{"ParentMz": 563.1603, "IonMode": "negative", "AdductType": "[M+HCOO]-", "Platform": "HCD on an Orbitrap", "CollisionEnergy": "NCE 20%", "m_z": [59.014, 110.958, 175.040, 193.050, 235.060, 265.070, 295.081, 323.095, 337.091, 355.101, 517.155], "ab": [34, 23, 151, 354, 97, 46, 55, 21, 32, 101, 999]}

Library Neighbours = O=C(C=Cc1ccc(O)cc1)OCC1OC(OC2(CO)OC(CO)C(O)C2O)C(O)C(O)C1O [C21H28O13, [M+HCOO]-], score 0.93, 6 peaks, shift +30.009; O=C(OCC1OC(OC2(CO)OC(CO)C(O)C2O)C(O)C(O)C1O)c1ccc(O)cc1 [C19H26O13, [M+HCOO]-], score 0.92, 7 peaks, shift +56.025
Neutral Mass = 518.1636
Formula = C22H30O14
Precursor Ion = C23H31O16-
Fragments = 517.155 C22H29O14-, 355.101 C16H19O9-, 295.081 C14H15O7-, 265.070 C13H13O6-, 235.060 C12H11O5-, 193.050 C10H9O4-, 175.040 C10H7O3-, 59.014 C2H3O2-
Class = Cinnamic acids and derivatives / Hydroxycinnamic acids and derivatives
Smiles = COc1cc(C=CC(=O)OCC2OC(OC3(CO)OC(CO)C(O)C3O)C(O)C(O)C2O)ccc1O
Name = Arillatose B
